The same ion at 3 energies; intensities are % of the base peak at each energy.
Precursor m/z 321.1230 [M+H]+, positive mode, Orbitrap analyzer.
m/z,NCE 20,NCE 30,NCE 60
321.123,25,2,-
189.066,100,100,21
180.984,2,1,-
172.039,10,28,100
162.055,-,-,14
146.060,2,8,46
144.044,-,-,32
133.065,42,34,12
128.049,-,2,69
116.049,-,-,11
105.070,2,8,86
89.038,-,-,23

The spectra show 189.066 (C10H9N2O2+) as the strongest signal at low energy, with 172.039 (C10H6NO2+) taking its place at high energy.
{"fragments": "189.066 C10H9N2O2+, 172.039 C10H6NO2+, 162.055 C9H8NO2+, 146.060 C9H8NO+, 144.044 C9H6NO+, 133.065 C9H9O+, 128.049 C9H6N+, 116.049 C8H6N+", "formula": "C19H16N2O3", "smiles": "CC1Oc2ccccc2C1NC(=O)c1c[nH]c(=O)c2ccccc12"}
